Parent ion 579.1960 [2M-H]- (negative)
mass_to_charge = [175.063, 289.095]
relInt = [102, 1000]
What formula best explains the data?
C13H14N4O4
Total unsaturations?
9
Substructures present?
carboxylic acid; amide; benzene ring
Molecular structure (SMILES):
Cn1nnc2cc(C(=O)NC3CCOC3C(=O)O)ccc21
Instrument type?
Bruker timsTOF Pro 2
CE:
stepped 20/40/60 eV
CCS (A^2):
220.4
